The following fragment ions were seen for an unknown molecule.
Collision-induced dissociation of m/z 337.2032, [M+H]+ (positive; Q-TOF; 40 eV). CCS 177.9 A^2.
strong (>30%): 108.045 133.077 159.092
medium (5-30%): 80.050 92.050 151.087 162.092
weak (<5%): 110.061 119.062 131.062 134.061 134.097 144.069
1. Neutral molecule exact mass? 336.1950
2. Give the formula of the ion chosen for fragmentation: C20H25N4O+
3. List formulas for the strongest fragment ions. 162.092 C10H12NO+; 159.092 C10H11N2+; 151.087 C8H11N2O+; 134.061 C8H8NO+; 133.077 C8H9N2+; 108.045 C6H6NO+; 92.050 C6H6N+; 80.050 C5H6N+
4. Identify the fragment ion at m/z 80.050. C5H6N+
5. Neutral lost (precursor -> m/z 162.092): C10H13N3
6. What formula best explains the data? C20H24N4O
7. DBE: 11
8. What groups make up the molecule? secondary amine, benzene ring, pyridine, imidazole
9. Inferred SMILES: CC(NCc1ccc(OCC2CC2)nc1)c1nc2ccccc2n1C
